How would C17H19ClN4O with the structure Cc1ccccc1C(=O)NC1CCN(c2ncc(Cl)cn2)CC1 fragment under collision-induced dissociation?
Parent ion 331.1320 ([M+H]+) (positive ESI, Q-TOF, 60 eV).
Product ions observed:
M/Z	rel_int	Annotation
91.055	1.000	C7H7+
112.991	0.054	C4H2ClN2+
115.006	0.020	C4H4ClN2+
119.050	0.274	C8H7O+
142.017	0.121	C5H5ClN3+
168.033	0.069	C7H7ClN3+
CCS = 177.6
